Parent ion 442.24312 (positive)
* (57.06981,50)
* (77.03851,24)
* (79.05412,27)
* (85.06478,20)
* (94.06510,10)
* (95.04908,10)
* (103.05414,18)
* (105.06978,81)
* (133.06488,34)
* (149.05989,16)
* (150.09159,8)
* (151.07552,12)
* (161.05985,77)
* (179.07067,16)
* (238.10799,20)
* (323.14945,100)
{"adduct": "[M+NH4]+", "formula": "C22H32O8", "fragments": "323.14945 C17H23O6+, 161.05985 C10H9O2+, 133.06488 C9H9O+, 105.06978 C8H9+, 85.06478 C5H9O+, 79.05412 C6H7+, 77.03851 C6H5+, 57.06981 C4H9+", "diagnostic_ions": "57.06981 = butyl cation", "class": "Prenol lipids / Monoterpenoids", "np_class": "Terpenoids / Monoterpenoids", "name": "Didrovaltrate", "smiles": "CC(=O)OC1CC2C(COC(=O)CC(C)C)=COC(OC(=O)CC(C)C)C2C12CO2", "main_family": "Caprifoliaceae", "instrument": "Orbitrap ID-X, MSn scans merged into one pseudo-MS2", "collision_energy": "merged NCE 15/20/40/60"}
